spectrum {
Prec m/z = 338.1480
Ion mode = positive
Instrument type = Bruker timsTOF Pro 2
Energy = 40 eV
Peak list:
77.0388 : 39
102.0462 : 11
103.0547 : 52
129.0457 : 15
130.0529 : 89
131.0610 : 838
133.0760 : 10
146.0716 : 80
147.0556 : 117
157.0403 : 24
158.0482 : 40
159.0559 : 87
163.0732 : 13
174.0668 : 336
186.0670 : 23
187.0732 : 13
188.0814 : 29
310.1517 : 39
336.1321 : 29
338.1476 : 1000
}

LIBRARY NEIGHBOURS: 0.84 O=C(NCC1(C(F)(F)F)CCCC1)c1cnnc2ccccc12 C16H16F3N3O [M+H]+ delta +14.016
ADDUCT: [M+H]+
FORMULA: C17H18F3N3O
SMILES: O=C(NCC1CCCC(C(F)(F)F)C1)c1cnnc2ccccc12
NAME: N-{[3-(trifluoromethyl)cyclohexyl]methyl}cinnoline-4-carboxamide
